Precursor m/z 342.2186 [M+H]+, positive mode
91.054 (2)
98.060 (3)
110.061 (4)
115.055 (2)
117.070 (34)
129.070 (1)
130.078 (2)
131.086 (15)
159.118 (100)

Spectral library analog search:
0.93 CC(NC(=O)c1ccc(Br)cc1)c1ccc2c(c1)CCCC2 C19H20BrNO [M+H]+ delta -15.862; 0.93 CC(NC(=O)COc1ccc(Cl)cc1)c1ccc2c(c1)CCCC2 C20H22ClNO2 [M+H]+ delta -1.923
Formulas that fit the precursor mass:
C19H32ClNO2 (-2.4 ppm), C20H27N3O2 (+2.9 ppm), C15H28ClN7 (+5.4 ppm); 28 CHNOPSFCl formulas within 10 ppm
Give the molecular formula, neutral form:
C20H27N3O2
What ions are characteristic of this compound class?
91.054 = benzyl/tropylium
Equivalents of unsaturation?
9
Q: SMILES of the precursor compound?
Cc1noc(C)c1CN(C)C(=O)NC(C)c1ccc2c(c1)CCCC2
Name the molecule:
3-[(3,5-dimethyl-1,2-oxazol-4-yl)methyl]-3-methyl-1-[1-(5,6,7,8-tetrahydronaphthalen-2-yl)ethyl]urea
Which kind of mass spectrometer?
Bruker timsTOF Pro 2
Which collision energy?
40 eV
Collision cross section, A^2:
184.8
